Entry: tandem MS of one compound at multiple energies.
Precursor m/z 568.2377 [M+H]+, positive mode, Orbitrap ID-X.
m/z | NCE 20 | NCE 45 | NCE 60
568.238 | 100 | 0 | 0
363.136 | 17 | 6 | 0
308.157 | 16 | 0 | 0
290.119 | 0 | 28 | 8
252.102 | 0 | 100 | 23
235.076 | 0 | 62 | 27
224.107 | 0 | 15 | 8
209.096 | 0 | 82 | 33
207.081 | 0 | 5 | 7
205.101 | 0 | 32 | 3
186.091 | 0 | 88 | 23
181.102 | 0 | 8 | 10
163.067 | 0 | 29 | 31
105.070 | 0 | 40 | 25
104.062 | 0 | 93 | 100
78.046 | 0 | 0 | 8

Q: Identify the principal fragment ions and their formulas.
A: 363.136 C21H19N2O4+; 308.157 C19H19FN3+; 252.102 C16H14NO2+; 235.076 C16H11O2+; 224.107 C15H14NO+; 209.096 C15H13O+; 186.091 C12H12NO+; 163.067 C9H8FN2+
Q: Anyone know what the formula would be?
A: C32H30FN5O4
Q: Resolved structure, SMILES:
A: N#Cc1ccc(N2CCN(Cc3ccc(COc4cccc5c4CN(C4CCC(=O)NC4=O)C5=O)cc3)CC2)c(F)c1
Q: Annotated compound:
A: Mezigdomide
